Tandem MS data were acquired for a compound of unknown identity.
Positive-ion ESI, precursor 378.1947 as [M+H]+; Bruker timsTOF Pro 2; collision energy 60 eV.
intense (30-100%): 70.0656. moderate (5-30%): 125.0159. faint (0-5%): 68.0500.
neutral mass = 377.1870
precursor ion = C20H29ClN3O2+
fragments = 125.0159 C7H6Cl+; 70.0656 C4H8N+
diagnostic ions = 125.0159 = chlorobenzyl, 70.0656 = pyrrolinium (proline/pyrrolidine immonium)
formula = C20H28ClN3O2
rdbe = 8
groups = amide, tertiary amine, benzene ring, piperazine, pyrrolidine, aryl chloride
name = 1-(2-{4-[(2-chlorophenyl)methyl]piperazine-1-carbonyl}pyrrolidin-1-yl)-2-methylpropan-1-one
smiles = CC(C)C(=O)N1CCCC1C(=O)N1CCN(Cc2ccccc2Cl)CC1
